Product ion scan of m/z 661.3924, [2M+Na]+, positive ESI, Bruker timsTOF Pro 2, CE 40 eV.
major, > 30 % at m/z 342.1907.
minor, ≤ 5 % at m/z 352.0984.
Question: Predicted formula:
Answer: C16H25N5O2
Question: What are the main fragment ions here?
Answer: 342.1907 C16H25N5NaO2+
